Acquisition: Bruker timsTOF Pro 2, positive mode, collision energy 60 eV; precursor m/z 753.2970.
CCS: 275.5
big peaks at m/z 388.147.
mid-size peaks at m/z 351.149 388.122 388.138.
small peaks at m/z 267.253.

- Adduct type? [2M+Na]+
- Neutral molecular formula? C21H20FN3O2
- Precursor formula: C42H40F2N6NaO4+
- What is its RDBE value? 13
